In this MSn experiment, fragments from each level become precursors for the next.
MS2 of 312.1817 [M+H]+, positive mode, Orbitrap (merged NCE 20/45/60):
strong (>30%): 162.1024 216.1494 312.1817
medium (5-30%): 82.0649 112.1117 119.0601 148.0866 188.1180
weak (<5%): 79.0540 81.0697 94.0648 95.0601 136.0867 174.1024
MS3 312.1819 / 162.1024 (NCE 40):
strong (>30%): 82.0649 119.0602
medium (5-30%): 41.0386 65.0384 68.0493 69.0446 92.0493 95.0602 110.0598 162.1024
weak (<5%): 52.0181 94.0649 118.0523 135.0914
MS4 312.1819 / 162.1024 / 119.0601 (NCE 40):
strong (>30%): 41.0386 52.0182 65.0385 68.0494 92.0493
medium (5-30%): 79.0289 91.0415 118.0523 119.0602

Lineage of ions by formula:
C17H22N5O+, minus C8H10N2O gives C9H12N3+, minus C2H5N gives C7H7N2+
Neutral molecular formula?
C17H21N5O
Structure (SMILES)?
c1cnc(OCC2CCCN(c3ccnc(C4CC4)n3)C2)nc1
